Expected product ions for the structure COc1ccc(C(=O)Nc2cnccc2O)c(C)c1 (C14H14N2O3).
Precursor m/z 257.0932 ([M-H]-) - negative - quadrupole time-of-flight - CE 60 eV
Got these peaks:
peak_mz,Height (%),Ion
81.0232,5,
106.0423,2,C7H6O-
108.0331,100,C5H4N2O-
135.0199,18,C6H3N2O2-
